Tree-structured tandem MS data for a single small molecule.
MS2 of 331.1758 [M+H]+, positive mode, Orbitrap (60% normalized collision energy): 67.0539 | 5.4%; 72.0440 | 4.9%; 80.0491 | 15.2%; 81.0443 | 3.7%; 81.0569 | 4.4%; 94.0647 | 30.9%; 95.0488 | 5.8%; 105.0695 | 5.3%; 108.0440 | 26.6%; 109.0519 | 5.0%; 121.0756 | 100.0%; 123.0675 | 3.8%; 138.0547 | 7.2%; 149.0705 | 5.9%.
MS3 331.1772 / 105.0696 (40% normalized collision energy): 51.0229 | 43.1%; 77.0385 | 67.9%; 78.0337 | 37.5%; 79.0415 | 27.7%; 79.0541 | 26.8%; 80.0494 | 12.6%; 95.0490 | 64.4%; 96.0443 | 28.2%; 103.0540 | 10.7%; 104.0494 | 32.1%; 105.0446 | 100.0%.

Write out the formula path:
C17H23N4O3+, minus C9H14N4O3 gives C8H9+
formula	C17H22N4O3
smiles	CCOc1ccc(NC(=O)NC2CCc3[nH]ncc3C2)cc1OC
